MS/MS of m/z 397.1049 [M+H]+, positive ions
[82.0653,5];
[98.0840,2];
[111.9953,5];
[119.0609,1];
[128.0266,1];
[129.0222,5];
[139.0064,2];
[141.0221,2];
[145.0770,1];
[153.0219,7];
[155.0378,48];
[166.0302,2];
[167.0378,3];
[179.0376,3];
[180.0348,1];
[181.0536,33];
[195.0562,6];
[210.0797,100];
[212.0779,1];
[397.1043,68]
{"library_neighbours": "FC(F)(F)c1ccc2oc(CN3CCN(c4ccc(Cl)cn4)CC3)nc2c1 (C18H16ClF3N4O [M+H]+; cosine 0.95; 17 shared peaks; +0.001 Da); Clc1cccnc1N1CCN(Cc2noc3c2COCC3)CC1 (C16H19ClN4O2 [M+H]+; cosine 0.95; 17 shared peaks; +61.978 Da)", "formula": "C18H16ClF3N4O", "fragments": "210.0797 C10H13ClN3+, 153.0219 C7H6ClN2+, 111.9953 C5H3ClN+", "smiles": "FC(F)(F)c1ccc2oc(CN3CCN(c4ncccc4Cl)CC3)nc2c1", "instrument": "Bruker timsTOF Pro 2", "collision_energy": "stepped 20/40/60 eV", "ccs": "189.6"}
